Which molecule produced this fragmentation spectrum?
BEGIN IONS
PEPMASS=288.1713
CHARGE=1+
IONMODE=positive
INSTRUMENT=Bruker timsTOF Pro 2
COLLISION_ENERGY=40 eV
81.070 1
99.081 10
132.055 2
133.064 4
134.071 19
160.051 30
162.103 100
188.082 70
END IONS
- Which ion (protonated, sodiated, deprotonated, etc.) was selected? [M+H]+
- neutral_monoisotopic_mass: 287.1634
- What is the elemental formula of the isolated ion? C16H22N3O2+
- Fragment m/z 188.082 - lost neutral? C6H12O
- Molecular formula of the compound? C16H21N3O2
- Compound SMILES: CCn1c(NC(=O)C2CCCOC2C)nc2ccccc21
- Structure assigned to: N-(1-ethyl-1H-1,3-benzodiazol-2-yl)-2-methyloxane-3-carboxamide
